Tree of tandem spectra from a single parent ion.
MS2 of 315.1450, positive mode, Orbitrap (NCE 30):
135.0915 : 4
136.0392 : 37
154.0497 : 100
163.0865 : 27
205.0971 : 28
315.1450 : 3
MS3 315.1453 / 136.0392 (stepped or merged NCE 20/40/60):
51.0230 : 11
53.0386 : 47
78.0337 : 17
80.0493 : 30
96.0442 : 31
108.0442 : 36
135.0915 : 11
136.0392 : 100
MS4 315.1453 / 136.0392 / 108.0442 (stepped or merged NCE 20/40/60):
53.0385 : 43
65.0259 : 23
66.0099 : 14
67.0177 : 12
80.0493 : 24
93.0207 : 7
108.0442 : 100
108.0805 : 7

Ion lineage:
C16H19N4O3+, minus C9H13N3O gives C7H6NO2+, minus CO gives C6H6NO+
Fragmented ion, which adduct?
[M+H]+
Formula:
C16H18N4O3
Putative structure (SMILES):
Cc1ccc(OC2CCN(C(=O)c3cccn(C)c3=O)C2)nn1
